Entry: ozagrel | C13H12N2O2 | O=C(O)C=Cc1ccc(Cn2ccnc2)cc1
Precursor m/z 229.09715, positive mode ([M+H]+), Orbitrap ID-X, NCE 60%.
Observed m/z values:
MAJOR (over 30%)	115.05396 [C9H7+]
MODERATE (5 to 30%)	55.01759 [C3H3O+]	68.99676 [C3HO2+]	91.05392 [C7H7+]	105.06960 [C8H9+]	161.05970 [C10H9O2+]
MINOR (up to 5%)	79.05389 [C6H7+]	133.06465 [C9H9O+]
